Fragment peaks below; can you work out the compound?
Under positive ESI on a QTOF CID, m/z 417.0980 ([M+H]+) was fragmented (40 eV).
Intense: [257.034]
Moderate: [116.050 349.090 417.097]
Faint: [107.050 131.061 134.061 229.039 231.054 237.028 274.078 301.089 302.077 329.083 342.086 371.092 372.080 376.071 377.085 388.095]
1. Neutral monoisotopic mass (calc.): 416.0896
2. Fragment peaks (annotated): 329.083 C19H10FN4O+, 257.034 C11H5F4N2O+, 116.050 C8H6N+
3. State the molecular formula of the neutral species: C20H12F4N4O2
4. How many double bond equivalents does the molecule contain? 15
5. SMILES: O=C(Nc1ccc(-c2cnco2)cc1)c1cnn(-c2ccc(F)cc2)c1C(F)(F)F
